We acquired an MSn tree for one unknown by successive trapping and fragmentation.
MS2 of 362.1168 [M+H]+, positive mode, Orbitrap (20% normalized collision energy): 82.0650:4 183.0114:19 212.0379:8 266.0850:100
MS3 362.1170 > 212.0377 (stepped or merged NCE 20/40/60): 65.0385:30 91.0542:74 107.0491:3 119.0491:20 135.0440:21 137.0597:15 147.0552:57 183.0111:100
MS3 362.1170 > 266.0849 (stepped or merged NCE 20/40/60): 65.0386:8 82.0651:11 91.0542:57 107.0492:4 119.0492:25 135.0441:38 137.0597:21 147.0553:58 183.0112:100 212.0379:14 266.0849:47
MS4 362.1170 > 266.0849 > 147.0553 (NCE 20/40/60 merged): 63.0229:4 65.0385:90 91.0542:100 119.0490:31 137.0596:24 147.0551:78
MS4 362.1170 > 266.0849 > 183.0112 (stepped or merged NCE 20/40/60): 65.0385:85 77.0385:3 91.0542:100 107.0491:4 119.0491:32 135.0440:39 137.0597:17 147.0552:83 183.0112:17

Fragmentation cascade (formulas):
C17H20N3O4S+ -(C8H10N2O)-> C9H10NO3S+
C17H20N3O4S+ -(C4H4N2O)-> C13H16NO3S+ -(C5H9N)-> C8H7O3S+
{"formula": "C17H19N3O4S", "smiles": "O=S(=O)(c1ccc2c(c1)CCO2)N1CCCC(Oc2cccnn2)C1"}
